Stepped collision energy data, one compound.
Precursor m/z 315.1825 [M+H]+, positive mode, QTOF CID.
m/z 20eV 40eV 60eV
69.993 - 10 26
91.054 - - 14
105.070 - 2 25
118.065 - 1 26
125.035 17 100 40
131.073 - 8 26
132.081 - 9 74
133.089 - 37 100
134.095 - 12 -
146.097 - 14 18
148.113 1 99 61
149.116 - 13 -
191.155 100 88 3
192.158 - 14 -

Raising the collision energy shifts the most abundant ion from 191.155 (C12H19N2+) to 133.089 (C9H11N+).
Fragments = 191.155 C12H19N2+; 148.113 C10H14N+; 146.097 C10H12N+; 133.089 C9H11N+; 132.081 C9H10N+; 131.073 C9H9N+; 125.035 C5H5N2O2+; 118.065 C8H8N+
Formula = C17H22N4O2
Smiles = N1(C(=O)Nc2cc(C)on2)CCN(c2cccc(C)c2C)CC1
